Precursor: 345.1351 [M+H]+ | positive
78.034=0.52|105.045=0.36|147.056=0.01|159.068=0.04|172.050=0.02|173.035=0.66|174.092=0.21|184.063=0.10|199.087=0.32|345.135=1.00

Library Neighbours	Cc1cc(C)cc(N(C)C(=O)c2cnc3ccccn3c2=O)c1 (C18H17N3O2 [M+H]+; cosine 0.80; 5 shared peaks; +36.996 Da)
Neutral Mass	344.1273
Formula	C20H16N4O2
Fragments	199.087 C12H11N2O+, 184.063 C11H8N2O+, 173.035 C9H5N2O2+
Smiles	CCc1cc(NC(=O)c2cnc3ccccn3c2=O)c2ccccc2n1
Instrument	Bruker timsTOF Pro 2
Collision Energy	20/40/60 eV combined
Ccs	181.0
